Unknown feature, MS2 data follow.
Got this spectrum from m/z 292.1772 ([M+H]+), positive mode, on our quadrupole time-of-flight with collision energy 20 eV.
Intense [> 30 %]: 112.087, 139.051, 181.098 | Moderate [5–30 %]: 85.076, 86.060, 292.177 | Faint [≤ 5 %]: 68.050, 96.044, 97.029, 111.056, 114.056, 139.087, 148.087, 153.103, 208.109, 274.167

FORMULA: C14H21N5O2
SMILES: CCCc1noc(CCCC(=O)Nc2cc(CC)n[nH]2)n1
